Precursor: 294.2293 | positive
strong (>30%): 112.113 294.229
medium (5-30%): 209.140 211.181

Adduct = [M+H]+
Candidate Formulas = C15H27N5O (+1.6 ppm), C13H32N3O2P (-4.1 ppm), C14H31NO5 (+6.1 ppm), C12H31N5OS (-9.9 ppm); 6 CHNOPSFCl formulas within 10 ppm
Formula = C15H27N5O
Fragments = 211.181 C12H23N2O+; 209.140 C10H17N4O+; 112.113 C7H14N+
Groups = methoxy; tertiary amine; piperidine; pyrrolidine
Smiles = COC1CC(c2nc(C)n[nH]2)N(CCN2CCCCC2)C1
Name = 1-{2-[(2S,4R)-4-methoxy-2-(3-methyl-1H-1,2,4-triazol-5-yl)pyrrolidin-1-yl]ethyl}piperidine
Instrument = Bruker timsTOF Pro 2
Collision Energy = 20 eV
Ccs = 167.4
